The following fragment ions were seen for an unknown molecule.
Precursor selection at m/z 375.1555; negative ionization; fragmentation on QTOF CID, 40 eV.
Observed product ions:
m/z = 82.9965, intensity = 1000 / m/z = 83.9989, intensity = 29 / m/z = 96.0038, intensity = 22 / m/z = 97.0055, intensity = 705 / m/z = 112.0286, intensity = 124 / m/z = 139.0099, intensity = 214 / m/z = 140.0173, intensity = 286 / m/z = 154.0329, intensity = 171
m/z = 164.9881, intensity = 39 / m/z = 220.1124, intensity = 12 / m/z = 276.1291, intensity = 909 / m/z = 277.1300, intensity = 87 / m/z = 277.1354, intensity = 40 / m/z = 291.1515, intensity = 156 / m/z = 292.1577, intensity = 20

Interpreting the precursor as [M-H]- gives M = 375.1555 + 1.0073, i.e. 376.1628 Da.
Searched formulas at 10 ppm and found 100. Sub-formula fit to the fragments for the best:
C17H26F2N2O3S -1.2 ppm, 100%
C11H27F2N6O2PS +1.6 ppm, 99%
C20H25FN2O2S +1.9 ppm, 100%
C10H23F3N8O2S +2.9 ppm, 98%
C12H24N8O4S -3.6 ppm, 100%
The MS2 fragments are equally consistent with C20H25FN2O2S and with C12H24N8O4S; C20H25FN2O2S is the formula (+1.9 ppm, RDBE 9).
Annotated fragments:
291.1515 C16H20FN2O2-, loss of C4H4S
154.0329 C7H8NOS-, loss of C13H16FNO
140.0173 C6H6NOS-, loss of C14H18FNO
139.0099 C6H5NOS-, loss of C14H19FNO
82.9965 C4H3S-, loss of C16H21FN2O2
Matched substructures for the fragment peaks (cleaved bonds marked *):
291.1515 *C(=O)N(C)CC(=O)NC(CC(C)(C)C)c1ccc(F)cc1
154.0329 *CN(C)C(=O)c1cccs1
140.0173 *N(C)C(=O)c1cccs1
139.0099 *N(C)C(=O)c1cccs1
What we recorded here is N-[1-(4-fluorophenyl)-3,3-dimethylbutyl]-2-[N-methyl-1-(thiophen-2-yl)formamido]acetamide, with formula C20H25FN2O2S and SMILES CN(CC(=O)NC(CC(C)(C)C)c1ccc(F)cc1)C(=O)c1cccs1.
